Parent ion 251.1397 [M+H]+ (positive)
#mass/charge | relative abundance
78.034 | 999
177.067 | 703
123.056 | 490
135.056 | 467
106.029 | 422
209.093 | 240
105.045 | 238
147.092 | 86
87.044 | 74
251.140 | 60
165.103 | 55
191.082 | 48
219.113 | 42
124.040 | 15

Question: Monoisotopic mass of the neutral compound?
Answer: 250.1317
Question: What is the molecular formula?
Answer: C13H18N2O3
Question: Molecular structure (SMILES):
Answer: COC(=O)CCN(C(=O)c1ccccn1)C(C)C
Question: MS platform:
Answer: Bruker timsTOF Pro 2
Question: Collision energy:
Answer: stepped 20/40/60 eV
Question: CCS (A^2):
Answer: 152.9
